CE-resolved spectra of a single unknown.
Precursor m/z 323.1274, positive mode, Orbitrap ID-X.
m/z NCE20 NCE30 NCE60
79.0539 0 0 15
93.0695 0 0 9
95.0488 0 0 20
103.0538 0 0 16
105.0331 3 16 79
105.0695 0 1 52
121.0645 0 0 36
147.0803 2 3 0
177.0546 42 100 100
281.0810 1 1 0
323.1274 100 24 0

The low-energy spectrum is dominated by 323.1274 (C20H19O4+), the high-energy spectrum by 177.0546 (C10H9O3+).
Adduct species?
[M+H]+
Give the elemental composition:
C20H18O4
Proposed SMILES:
CCC(Oc1ccc2c(C)cc(=O)oc2c1)C(=O)c1ccccc1
